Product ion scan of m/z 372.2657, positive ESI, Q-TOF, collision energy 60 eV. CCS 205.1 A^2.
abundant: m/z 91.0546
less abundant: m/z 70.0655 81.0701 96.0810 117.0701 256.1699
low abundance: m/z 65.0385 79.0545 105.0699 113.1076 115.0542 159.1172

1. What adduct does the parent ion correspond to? [M+H]+
2. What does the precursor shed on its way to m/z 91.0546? C15H27N3O2
3. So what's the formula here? C22H33N3O2
4. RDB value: 8
5. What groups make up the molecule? amide, tertiary amine, benzene ring, piperidine
6. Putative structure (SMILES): CN(C)C(=O)CN1CCC(NC(=O)C2CCC(c3ccccc3)CC2)CC1
